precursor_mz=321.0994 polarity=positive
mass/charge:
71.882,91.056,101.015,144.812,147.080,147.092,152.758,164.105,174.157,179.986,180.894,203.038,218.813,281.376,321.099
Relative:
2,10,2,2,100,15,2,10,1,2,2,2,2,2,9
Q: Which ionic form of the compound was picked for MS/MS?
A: [M+H]+
Q: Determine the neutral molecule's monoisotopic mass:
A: 320.0928
Q: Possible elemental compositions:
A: C14H13FN4O4 (+0.1 ppm), C16H17ClN2O3 (-2.0 ppm), C12H12F4N4O2 (+7.8 ppm), C10H9FN10O2 (+8.5 ppm), C7H22ClN6O2PS (-9.3 ppm); 74 CHNOPSFCl formulas within 10 ppm
Q: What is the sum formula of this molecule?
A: C16H17ClN2O3
Q: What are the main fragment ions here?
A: 147.092 C9H11N2+; 147.080 C10H11O+; 91.056 C7H7+
Q: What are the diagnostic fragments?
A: 91.056 = benzyl/tropylium
Q: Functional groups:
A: amide; benzene ring; aryl chloride
Q: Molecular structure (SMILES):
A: Cc1noc(Cl)c1CC(=O)NCC1CCOc2ccccc21
Q: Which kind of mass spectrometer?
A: Bruker timsTOF Pro 2
Q: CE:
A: 20 eV
Q: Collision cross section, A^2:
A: 242.7
